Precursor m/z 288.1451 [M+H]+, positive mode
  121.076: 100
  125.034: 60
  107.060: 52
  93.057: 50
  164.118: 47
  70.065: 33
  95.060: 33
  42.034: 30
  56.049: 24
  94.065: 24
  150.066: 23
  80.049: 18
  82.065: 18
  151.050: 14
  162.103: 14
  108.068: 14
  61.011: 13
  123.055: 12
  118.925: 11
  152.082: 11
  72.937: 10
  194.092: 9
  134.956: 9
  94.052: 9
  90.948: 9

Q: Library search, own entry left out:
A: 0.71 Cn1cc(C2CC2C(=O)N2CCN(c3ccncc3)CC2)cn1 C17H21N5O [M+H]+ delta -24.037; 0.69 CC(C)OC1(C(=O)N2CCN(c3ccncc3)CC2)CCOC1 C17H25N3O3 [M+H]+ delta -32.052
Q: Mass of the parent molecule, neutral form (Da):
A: 287.1382
Q: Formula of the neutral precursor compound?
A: C14H17N5O2
Q: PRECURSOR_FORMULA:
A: C14H18N5O2+
Q: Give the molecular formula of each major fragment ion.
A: 125.034 C5H5N2O2+; 121.076 C7H9N2+; 107.060 C6H7N2+
Q: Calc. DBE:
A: 9
Q: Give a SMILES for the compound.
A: Cn1c(C(=O)N2CCN(c3ccncc3)CC2)c[nH]c1=O
Q: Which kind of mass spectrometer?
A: Orbitrap ID-X
Q: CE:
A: 60% (normalized)
